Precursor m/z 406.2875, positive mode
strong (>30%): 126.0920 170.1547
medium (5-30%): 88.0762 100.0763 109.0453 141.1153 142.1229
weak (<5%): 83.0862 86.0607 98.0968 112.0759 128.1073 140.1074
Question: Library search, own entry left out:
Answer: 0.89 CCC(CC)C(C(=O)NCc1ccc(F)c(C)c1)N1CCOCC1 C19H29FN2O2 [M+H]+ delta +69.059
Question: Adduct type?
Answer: [M+H]+
Question: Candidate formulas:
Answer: C23H36FN3O2 (+2.6 ppm), C23H39N3OS (-2.9 ppm), C18H36F5N3O (+5.8 ppm), C18H34F3N7 (-6.3 ppm); 25 CHNOPSFCl formulas within 10 ppm
Question: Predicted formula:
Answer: C23H36FN3O2
Question: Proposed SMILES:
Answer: CCC(CC)C(C(=O)NC1CCN(Cc2ccc(F)cc2)CC1)N1CCOCC1
Question: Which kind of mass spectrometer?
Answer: Bruker timsTOF Pro 2
Question: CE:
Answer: 60 eV
Question: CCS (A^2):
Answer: 199.3
